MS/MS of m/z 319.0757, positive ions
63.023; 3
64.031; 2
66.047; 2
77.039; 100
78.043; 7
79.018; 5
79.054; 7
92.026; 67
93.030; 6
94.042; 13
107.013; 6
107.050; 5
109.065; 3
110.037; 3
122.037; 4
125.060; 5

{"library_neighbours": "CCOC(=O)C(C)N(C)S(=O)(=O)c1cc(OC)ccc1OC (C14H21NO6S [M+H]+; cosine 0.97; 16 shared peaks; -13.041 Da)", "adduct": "[M+H]+", "neutral_mass": "318.0674", "formula": "C15H14N2O4S", "precursor_ion": "C15H15N2O4S+", "fragments": "125.060 C7H9O2+; 94.042 C6H6O+; 92.026 C6H4O+; 79.054 C6H7+; 77.039 C6H5+", "diagnostic_ions": "77.039 = phenyl", "groups": "methoxy, benzene ring, imidazole", "smiles": "COc1ccc(OC)c(S(=O)(=O)n2cnc3ccccc32)c1", "instrument": "Bruker timsTOF Pro 2", "collision_energy": "60 eV", "ccs": "166.5"}
